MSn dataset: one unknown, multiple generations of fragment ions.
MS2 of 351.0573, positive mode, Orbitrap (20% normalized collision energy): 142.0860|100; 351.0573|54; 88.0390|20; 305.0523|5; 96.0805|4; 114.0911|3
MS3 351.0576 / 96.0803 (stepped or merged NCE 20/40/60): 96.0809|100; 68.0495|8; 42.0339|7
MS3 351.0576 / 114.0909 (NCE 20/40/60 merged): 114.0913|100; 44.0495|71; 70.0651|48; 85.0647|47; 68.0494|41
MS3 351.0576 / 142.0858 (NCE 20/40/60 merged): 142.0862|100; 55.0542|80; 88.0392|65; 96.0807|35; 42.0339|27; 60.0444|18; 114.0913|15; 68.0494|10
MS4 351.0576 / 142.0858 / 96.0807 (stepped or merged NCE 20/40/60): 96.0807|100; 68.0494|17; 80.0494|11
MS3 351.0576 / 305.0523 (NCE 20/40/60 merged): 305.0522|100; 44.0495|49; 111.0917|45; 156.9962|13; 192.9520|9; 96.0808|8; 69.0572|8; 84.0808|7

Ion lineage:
C13H17ClFN2O4S+, minus C7H7ClFNO4S gives C6H10N+
C13H17ClFN2O4S+, minus C7H5ClFNO3S gives C6H12NO+
C13H17ClFN2O4S+, minus C6H5ClFNO2S gives C7H12NO2+, minus CH2O2 gives C6H10N+
C13H17ClFN2O4S+, minus CH2O2 gives C12H15ClFN2O2S+
Q: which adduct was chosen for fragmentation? [M+H]+. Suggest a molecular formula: C13H16ClFN2O4S. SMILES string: O=C(O)CN1CCC(NS(=O)(=O)c2cc(F)cc(Cl)c2)CC1.
